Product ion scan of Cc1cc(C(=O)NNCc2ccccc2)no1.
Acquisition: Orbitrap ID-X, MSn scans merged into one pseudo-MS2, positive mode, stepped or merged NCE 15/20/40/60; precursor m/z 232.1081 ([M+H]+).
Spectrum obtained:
mass/charge | norm. int. | annotation
---: | ---: | ---:
51.0229 | 5 | 
63.0228 | 6 | 
65.0384 | 41 | 
91.0540 | 100 | C7H7+
232.1079 | 3 | C12H14N3O2+
